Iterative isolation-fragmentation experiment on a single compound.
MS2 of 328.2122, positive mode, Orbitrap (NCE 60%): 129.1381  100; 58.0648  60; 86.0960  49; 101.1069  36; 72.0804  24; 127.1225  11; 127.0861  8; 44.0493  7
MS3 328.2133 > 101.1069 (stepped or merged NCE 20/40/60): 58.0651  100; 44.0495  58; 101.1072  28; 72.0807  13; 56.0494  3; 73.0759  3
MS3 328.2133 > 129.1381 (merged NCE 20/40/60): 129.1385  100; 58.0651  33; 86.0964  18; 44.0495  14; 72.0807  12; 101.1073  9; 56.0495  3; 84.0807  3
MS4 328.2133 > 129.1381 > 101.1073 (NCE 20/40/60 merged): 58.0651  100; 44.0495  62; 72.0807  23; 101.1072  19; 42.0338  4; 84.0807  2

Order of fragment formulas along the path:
C18H26N5O+ -(C13H13N3O)-> C5H13N2+
C18H26N5O+ -(C11H9N3O)-> C7H17N2+ -(C2H4)-> C5H13N2+
Precursor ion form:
[M+H]+
Best-fit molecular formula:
C18H25N5O
In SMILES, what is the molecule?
CCN1CCCN(C(=O)Nc2cnn(Cc3ccccc3)c2)CC1
